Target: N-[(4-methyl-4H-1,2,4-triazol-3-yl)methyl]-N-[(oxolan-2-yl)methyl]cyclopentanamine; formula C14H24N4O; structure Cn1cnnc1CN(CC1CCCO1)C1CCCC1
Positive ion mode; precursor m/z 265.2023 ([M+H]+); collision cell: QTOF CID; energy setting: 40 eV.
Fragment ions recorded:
Masse 70.0656 Int. 29
Masse 83.0495 Int. 9
Masse 85.0658 Int. 4
Masse 86.0600 Int. 3
Masse 96.0818 Int. 3
Masse 114.0919 Int. 79
Masse 138.1288 Int. 4
Masse 182.1547 Int. 100
Ion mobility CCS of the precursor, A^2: 163.2
